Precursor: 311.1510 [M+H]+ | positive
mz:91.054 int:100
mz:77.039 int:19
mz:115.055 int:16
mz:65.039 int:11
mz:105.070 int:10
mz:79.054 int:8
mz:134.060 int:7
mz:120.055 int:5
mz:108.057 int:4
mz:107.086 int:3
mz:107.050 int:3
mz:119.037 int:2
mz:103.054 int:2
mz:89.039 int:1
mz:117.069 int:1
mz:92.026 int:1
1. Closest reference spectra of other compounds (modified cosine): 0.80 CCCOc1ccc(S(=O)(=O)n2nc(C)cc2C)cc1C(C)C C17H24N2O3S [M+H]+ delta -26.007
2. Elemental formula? C17H18N4O2
3. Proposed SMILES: COc1cccc(-c2nnn(CCOc3ccc(C)cc3)n2)c1
4. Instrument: Bruker timsTOF Pro 2
5. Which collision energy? 60 eV
6. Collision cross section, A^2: 175.4
